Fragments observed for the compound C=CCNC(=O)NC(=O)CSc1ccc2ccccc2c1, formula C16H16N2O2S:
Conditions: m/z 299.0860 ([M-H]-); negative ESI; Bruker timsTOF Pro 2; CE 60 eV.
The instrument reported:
Ion at 142.067, int. 88 / Ion at 159.024, int. 88 / Ion at 159.028, int. 100 (C10H7S-).
CCS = 175.5
